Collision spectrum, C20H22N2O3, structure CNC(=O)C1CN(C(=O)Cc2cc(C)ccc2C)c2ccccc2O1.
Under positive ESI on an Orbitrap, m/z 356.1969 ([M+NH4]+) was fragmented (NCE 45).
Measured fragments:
MID [5-30%] | 86.0597 [C4H8NO+],108.0441 [C6H6NO+]
HIGH [30-100%] | 119.0853 [C9H11+],134.0598 [C8H8NO+],193.0973 [C10H13N2O2+]
